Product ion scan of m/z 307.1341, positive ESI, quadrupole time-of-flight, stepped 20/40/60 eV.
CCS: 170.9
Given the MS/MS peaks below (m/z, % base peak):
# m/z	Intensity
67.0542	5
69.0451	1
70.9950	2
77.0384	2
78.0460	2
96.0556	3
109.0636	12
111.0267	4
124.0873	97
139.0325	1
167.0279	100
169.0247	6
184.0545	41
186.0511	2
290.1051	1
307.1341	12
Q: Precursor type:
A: [M+H]+
Q: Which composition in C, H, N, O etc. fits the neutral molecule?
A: C13H18N6OS
Q: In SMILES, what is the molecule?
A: CCc1n[nH]c(C(C)Sc2nnc(C)c(C)c2C(N)=O)n1
